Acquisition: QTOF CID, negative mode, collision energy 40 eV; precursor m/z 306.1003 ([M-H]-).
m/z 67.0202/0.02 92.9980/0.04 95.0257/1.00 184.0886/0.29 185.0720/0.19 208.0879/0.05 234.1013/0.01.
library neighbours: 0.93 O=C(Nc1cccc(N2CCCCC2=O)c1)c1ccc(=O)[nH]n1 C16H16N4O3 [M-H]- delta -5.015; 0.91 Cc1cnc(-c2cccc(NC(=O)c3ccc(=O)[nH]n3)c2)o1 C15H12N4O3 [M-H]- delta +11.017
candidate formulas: C16H13N5O2 (+2.1 ppm), C14H18N3O3P (-3.3 ppm), C8H18ClN9S (-6.1 ppm), C10H21ClF3N3S (-6.9 ppm), C14H23Cl2NO2 (-9.8 ppm); 40 CHNOPSFCl formulas within 10 ppm
formula: C16H13N5O2
precursor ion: C16H12N5O2-
fragments: 184.0886 C11H10N3-; 95.0257 C4H3N2O-
smiles: c1c(NC(=O)c2ccc(=O)[nH]n2)cccc1-c1ccnc(C)n1
